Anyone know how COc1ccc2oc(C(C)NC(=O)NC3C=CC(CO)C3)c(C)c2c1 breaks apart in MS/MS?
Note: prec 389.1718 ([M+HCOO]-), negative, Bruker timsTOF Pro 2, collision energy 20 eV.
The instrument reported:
112.077 2
189.080 6
193.099 7
204.104 66
230.083 10
343.166 100
